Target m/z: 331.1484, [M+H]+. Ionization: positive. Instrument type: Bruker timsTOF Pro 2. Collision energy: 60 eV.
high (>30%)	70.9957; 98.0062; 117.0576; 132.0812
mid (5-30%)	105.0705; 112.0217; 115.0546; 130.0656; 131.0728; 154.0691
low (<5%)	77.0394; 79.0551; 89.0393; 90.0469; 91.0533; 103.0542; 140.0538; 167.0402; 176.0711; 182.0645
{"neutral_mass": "330.1402", "precursor_ion": "C18H23N2O2S+", "fragments": "154.0691 C8H12NS+, 132.0812 C9H10N+, 131.0728 C9H9N+, 130.0656 C9H8N+, 117.0576 C8H7N+, 115.0546 C9H7+, 105.0705 C8H9+, 98.0062 C4H4NS+", "diagnostic_ions": "77.0394 = phenyl", "formula": "C18H22N2O2S", "rdbe": "9", "groups": "amide, alcohol, benzene ring, thiazole", "smiles": "O=C(Cc1csc(C(C)(C)C)n1)N1CC(CO)c2ccccc21"}
